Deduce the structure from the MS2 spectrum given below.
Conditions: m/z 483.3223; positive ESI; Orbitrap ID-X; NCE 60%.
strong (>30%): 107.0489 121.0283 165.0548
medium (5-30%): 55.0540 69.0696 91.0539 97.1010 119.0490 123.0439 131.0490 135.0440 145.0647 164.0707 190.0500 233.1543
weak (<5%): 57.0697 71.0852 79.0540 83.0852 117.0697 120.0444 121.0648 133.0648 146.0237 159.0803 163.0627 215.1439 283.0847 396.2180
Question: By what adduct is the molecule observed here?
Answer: [M]+
Question: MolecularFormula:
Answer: C29H43N2O4+
Question: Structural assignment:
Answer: CCCCCCCCOc1ccccc1C(=O)Nc1ccc(C(=O)OCC[N+](C)(CC)CC)cc1
Question: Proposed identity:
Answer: Otilonium
